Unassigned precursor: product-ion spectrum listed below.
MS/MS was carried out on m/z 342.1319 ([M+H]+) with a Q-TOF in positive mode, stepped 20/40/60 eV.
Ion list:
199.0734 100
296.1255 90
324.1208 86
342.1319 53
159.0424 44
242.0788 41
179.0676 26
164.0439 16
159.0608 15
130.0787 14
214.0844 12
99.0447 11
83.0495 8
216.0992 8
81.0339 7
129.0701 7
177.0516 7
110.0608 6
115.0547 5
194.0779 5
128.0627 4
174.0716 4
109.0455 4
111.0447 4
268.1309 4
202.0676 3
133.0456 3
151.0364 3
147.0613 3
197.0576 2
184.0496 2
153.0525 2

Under [M+H]+, neutral M equals 342.1319 - 1.0073 = 341.1246 Da.
Within 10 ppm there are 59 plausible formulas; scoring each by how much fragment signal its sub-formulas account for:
C17H18F3NO3 +2.2 ppm, 100%
C15H15N7O3 +2.9 ppm, 99%
C11H19F3N5O2P +5.2 ppm, 100%
Result: C17H18F3NO3 (+2.2 ppm, RDBE 8). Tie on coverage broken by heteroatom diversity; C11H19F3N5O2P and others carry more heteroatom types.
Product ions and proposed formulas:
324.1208 C17H17F3NO2+, loss of water (H2O)
296.1255 C16H17F3NO+, loss of formic acid (or H2O + CO) (CH2O2)
242.0788 C12H11F3NO+, loss of C5H8O2
199.0734 C11H10F3+, loss of C6H9NO3
159.0424 C8H6F3+, loss of C9H13NO3
Fragment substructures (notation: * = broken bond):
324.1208 *C(=O)C1(C(=O)N2CCC(c3ccccc3C(F)(F)F)C2)CCC1
296.1255 *C1(C(=O)N2CCC(c3ccccc3C(F)(F)F)C2)CCC1
242.0788 *C(=O)N1CCC(c2ccccc2C(F)(F)F)C1
199.0734 *CCC(C*)c1ccccc1C(F)(F)F
Correct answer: O=C(O)C1(C(=O)N2CCC(c3ccccc3C(F)(F)F)C2)CCC1 with formula C17H18F3NO3
